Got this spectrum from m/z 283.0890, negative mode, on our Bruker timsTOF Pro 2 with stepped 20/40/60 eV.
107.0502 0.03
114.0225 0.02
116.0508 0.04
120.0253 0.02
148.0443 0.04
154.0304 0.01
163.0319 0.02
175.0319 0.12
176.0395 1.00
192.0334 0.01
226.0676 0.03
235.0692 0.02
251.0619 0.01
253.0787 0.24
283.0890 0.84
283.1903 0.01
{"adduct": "[M-H]-", "candidate_formulas": "C16H13FN2O2 (+0.6 ppm), C11H16N4O3S (+6.9 ppm), C10H15F3N2O4 (-7.4 ppm); 32 CHNOPSFCl formulas within 10 ppm", "formula": "C16H13FN2O2", "smiles": "Cc1ccccc1OCc1nc2cc(F)ccc2c(=O)[nH]1"}
